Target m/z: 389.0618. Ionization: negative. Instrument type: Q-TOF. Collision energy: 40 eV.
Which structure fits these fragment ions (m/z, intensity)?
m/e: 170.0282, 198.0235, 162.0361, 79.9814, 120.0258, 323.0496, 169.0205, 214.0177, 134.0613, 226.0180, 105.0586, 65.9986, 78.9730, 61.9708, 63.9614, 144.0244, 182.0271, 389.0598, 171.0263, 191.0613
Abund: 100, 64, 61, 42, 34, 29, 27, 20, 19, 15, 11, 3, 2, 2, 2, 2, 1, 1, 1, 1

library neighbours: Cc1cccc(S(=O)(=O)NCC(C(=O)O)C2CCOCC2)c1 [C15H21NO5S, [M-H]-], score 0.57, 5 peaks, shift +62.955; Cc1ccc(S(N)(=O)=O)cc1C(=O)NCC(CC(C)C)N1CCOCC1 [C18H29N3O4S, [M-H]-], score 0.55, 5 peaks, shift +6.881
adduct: [M-H]-
candidate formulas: C18H15FN2O5S (+1.3 ppm), C12H17ClF6O5 (+5.7 ppm), C12H13F2N6O5P (+9.7 ppm); 214 CHNOPSFCl formulas within 10 ppm
formula: C18H15FN2O5S
fragments: 323.0496 C17H11N2O3S-; 226.0180 C9H8NO4S-; 214.0177 C8H8NO4S-; 198.0235 C8H8NO3S-; 170.0282 C7H8NO2S-; 162.0361 C9H5FNO-; 79.9814 H2NO2S-
groups: ester; sulfonamide; benzene ring; aryl fluoride
smiles: O(Cc1ncc(-c2ccc(F)cc2)o1)C(=O)c1cc(S(N)(=O)=O)ccc1C
